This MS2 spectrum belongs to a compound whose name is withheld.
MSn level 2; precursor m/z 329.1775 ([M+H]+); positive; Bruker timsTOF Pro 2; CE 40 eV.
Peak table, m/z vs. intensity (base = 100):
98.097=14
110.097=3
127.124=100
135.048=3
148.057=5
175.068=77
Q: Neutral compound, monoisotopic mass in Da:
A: 328.1699
Q: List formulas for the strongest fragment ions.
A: 175.068 C10H8FN2+, 127.124 C7H15N2+, 110.097 C7H12N+, 98.097 C6H12N+
Q: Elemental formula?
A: C18H21FN4O
Q: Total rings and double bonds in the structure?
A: 10
Q: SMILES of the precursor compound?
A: c1(-n2ccc(CC(=O)N3CCC4(CC3)CNC4)n2)ccc(F)cc1
